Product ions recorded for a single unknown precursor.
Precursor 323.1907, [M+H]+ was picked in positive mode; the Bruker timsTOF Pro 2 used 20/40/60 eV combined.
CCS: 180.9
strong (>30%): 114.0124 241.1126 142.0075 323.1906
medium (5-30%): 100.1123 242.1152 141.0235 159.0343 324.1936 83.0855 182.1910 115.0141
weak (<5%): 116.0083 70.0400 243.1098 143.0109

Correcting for [M+H]+, the parent compound comes out at 323.1907 - 1.0073 = 322.1834 Da.
How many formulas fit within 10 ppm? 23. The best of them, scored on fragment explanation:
C13H27FN4O2S -1.4 ppm, 49%
C16H26N4OS +2.1 ppm, 89%
C15H28ClFN2O2 +3.4 ppm, 87%
C14H28FN2O3P +3.9 ppm, 88%
C13H24F2N4O3 +5.5 ppm, 72%
Scoring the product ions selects C16H26N4OS (mass error +2.1 ppm, RDBE 6).
Assigned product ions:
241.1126 C10H17N4OS+, loss of C6H10
142.0075 C4H4N3OS+, loss of C12H23N
141.0235 C4H5N4S+, loss of C12H22O
114.0124 C3H4N3S+, loss of C13H23NO
100.1123 C6H14N+, loss of C10H13N3OS
Pieces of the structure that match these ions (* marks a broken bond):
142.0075 *C(=O)CSc1nnc[nH]1
114.0124 *CSc1nnc[nH]1
Answer: C16H26N4OS, O=C(CSc1nnc[nH]1)N(C1CCCCC1)C1CCCCC1
